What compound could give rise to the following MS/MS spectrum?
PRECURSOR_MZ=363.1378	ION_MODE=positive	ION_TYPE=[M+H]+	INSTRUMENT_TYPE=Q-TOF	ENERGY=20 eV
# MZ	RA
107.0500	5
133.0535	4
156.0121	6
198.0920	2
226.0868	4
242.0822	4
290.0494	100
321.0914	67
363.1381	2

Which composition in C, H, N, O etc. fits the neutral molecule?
C18H22N2O4S
Connectivity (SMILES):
CC(C)N(C)S(=O)(=O)c1ccc(NC(=O)COc2ccccc2)cc1
What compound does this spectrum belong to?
N-{4-[methyl(propan-2-yl)sulfamoyl]phenyl}-2-phenoxyacetamide
